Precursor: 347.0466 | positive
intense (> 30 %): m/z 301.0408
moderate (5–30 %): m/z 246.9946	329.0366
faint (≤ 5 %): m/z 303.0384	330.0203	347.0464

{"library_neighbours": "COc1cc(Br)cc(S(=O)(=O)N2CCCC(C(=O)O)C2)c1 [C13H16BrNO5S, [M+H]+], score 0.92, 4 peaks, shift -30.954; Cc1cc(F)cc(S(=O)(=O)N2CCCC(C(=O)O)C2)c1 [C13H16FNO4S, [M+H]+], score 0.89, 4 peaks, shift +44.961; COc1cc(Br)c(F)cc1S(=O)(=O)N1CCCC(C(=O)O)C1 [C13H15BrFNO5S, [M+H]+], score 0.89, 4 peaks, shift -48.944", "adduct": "[M+H]+", "formula": "C13H15ClN2O5S", "name": "1-(3-carbamoyl-5-chlorobenzenesulfonyl)piperidine-3-carboxylic acid", "smiles": "N1(S(=O)(=O)c2cc(Cl)cc(C(N)=O)c2)CCCC(C(=O)O)C1", "instrument": "Bruker timsTOF Pro 2", "collision_energy": "20 eV", "ccs": "174.2"}
